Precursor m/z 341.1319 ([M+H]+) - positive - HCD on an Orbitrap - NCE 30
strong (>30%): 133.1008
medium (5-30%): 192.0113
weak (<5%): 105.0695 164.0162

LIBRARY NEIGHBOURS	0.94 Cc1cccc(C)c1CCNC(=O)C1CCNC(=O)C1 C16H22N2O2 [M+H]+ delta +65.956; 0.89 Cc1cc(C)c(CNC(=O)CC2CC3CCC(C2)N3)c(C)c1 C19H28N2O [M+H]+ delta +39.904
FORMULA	C19H20N2O2S
GROUPS	amide; thioether; benzene ring
NAME	2-(1,3-benzoxazol-2-ylsulfanyl)-N-(4-isopropylbenzyl)acetamide
SMILES	CC(C)c1ccc(CNC(=O)CSc2nc3ccccc3o2)cc1
